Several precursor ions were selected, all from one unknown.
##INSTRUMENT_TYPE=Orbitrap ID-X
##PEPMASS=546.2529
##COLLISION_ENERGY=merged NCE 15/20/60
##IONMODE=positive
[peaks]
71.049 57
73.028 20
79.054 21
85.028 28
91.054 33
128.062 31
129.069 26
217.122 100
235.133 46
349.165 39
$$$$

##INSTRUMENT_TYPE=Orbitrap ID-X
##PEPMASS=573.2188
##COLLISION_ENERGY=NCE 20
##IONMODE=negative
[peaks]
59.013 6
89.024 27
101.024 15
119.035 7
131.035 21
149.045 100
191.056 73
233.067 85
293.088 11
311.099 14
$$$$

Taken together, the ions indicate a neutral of 528.2191 from 546.2529 as [M+NH4]+; 528.2206 from 573.2188 as [M+HCOO]-.
formula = C25H36O12
fragments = from the [M+HCOO]- precursor, 233.067 C9H13O7-; 191.056 C7H11O6-; 149.045 C5H9O5-; 131.035 C5H7O4-; 89.024 C3H5O3-
smiles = OCC=CC#CC#CC=CCCC(CCO)OC1OC(CO)C(O)C(O)C1OC1OCC(O)C(O)C1O
name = Coreoside b
